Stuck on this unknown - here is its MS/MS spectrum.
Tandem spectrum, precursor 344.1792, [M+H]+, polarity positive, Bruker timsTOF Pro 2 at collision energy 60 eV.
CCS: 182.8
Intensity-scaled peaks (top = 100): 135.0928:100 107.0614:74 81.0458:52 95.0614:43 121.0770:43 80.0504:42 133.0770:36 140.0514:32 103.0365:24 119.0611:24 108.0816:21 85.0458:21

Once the [M+H]+ adduct is accounted for, M = 344.1792 - 1.0073 = 343.1719 Da.
Neutral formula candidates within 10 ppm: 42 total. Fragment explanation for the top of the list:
C13H24F3N3O4 +0.1 ppm, 100%
C14H28F2NO4P -1.4 ppm, 100%
C16H23F2N3O3 +3.4 ppm, 100%
C19H22FN3O2 +6.8 ppm, 100%
C9H20F3N9O2 +7.9 ppm, 100%
No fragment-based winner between C16H23F2N3O3 and C13H24F3N3O4; C16H23F2N3O3 is assigned (+3.4 ppm, RDBE 6).
Explaining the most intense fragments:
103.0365 C5H5F2+, loss of C11H19N3O3
85.0458 C5H6F+, loss of C11H18FN3O3
Record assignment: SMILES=C(F)(F)(C(=O)N1CCC(c2ccnn2CCO)CC1)C1(O)CCC1; formula=C16H23F2N3O3
